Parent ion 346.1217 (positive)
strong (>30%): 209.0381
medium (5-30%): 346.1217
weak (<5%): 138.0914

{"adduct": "[M+H]+", "formula": "C17H19N3O3S", "smiles": "CCOc1ccc(NC(=O)CSc2nc(=O)c3c([nH]2)CCC3)cc1", "instrument": "Orbitrap ID-X", "collision_energy": "15% (normalized)"}
